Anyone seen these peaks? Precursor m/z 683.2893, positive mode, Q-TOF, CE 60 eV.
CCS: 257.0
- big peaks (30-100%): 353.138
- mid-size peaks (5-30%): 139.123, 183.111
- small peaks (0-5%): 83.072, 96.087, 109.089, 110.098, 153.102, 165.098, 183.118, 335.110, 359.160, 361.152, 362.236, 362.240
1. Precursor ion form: [2M+Na]+
2. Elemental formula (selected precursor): C34H38F2N8NaO4+
3. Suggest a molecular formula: C17H19FN4O2
4. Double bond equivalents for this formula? 10
5. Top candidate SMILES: CNC(=O)C1CCCN1C(=O)c1cnn(-c2ccc(F)cc2)c1C
